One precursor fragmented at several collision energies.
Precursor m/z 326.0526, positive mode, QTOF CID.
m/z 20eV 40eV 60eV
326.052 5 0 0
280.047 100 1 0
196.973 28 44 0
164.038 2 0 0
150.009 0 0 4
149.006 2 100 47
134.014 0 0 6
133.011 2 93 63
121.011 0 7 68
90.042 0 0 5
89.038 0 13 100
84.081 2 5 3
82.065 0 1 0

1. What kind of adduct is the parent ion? [M+H]+
2. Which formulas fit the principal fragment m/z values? 280.047 C13H14NO2S2+, 196.973 C8H5O2S2+, 133.011 C8H5S+
3. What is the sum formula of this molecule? C14H15NO4S2
4. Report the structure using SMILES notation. CC1CCC(C(=O)O)N1S(=O)(=O)c1csc2ccccc12
